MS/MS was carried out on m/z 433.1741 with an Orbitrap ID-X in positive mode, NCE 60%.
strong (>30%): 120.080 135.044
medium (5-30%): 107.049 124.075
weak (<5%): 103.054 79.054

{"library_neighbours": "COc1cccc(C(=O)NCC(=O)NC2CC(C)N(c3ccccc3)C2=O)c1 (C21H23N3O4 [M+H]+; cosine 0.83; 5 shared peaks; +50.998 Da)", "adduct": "[M+H]+", "neutral_mass": "432.1685", "formula": "C25H24N2O5", "fragments": "135.044 C8H7O2+, 120.080 C8H10N+, 107.049 C7H7O+", "diagnostic_ions": "120.080 = phenylalanine immonium", "smiles": "c1(OC)cccc(NC(=O)C(Cc2ccccc2)NC(=O)C2COc3ccccc3O2)c1", "name": "EiM08-08788"}
